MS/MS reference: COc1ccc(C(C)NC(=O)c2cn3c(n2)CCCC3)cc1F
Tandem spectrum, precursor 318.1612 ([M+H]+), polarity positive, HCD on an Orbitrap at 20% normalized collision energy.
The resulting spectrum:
(153.0710, 100) <C9H10FO+>;(166.0976, 74) <C8H12N3O+>;(167.0816, 21)
